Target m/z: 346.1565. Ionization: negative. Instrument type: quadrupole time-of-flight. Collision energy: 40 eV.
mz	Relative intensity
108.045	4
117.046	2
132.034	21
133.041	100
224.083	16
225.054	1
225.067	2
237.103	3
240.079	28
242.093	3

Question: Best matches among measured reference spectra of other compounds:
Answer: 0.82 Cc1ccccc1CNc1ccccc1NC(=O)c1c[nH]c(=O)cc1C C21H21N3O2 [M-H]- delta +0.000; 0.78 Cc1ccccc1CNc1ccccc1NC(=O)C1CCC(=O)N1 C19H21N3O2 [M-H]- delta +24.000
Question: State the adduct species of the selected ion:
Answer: [M-H]-
Question: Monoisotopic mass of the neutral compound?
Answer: 347.1634
Question: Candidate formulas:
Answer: C21H21N3O2 (+1.2 ppm), C19H26NO3P (-3.6 ppm), C14H26N3O5P (+8.0 ppm), C10H21N9O5 (-8.0 ppm), C17H17N9 (+8.9 ppm); 51 CHNOPSFCl formulas within 10 ppm
Question: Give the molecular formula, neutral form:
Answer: C21H21N3O2
Question: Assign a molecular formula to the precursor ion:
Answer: C21H20N3O2-
Question: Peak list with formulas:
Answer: 240.079 C13H10N3O2-; 224.083 C13H10N3O-; 133.041 C7H5N2O-; 132.034 C7H4N2O-; 108.045 C6H6NO-
Question: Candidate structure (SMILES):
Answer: Cc1ccccc1CNc1ccccc1NC(=O)c1ccc(=O)n(C)c1
